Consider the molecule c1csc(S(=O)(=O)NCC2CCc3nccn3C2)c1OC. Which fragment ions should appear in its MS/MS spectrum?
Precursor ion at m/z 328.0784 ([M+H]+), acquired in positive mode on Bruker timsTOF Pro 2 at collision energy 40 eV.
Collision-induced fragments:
m/e|height|Ion
121.0765|100|C7H9N2+
150.1032|95|C8H12N3+
122.0842|86|C7H10N2+
328.0791|71|C13H18N3O3S2+
95.0608|70|C5H7N2+
176.9680|39|C5H5O3S2+
96.0683|38|C5H8N2+
82.0529|25|C4H6N2+
214.0649|20|C8H12N3O2S+
135.0920|18|C8H11N2+
129.0009|13|C5H5O2S+
85.0111|10|C4H5S+
107.0607|8|C6H7N2+
133.0763|7|C8H9N2+
81.0453|7|C4H5N2+
119.0608|4|C7H7N2+
101.0060|4|C4H5OS+
109.0765|4|C6H9N2+
178.9650|4|
82.0655|3|C5H8N+
